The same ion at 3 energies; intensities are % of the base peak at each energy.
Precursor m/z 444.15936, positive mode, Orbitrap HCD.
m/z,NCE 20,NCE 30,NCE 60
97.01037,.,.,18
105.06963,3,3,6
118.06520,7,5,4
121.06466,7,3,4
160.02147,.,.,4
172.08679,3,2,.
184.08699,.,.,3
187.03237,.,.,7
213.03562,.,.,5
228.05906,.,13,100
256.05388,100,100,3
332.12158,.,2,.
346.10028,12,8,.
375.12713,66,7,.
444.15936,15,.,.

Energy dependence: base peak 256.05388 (C13H10N3OS+) at low CE -> 228.05906 (C12H10N3S+) at high CE.
{"adduct": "[M+H]+", "fragments": "375.12713 C21H19N4OS+; 346.10028 C20H16N3OS+; 256.05388 C13H10N3OS+; 228.05906 C12H10N3S+", "formula": "C23H21N7OS", "smiles": "c1ccsc1-c1cc(C(=O)NCc2ccccc2Cn2cncn2)c2c(C)nn(C)c2n1"}
